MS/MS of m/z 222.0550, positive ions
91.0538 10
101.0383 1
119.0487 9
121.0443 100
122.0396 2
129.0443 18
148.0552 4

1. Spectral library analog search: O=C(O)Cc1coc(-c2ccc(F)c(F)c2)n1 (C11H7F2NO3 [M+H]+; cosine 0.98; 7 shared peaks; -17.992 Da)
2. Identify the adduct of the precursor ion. [M+H]+
3. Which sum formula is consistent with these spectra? C11H8FNO3
4. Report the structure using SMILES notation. O=C(O)Cc1coc(-c2ccc(F)cc2)n1
5. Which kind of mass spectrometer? Orbitrap ID-X
6. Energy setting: NCE 60
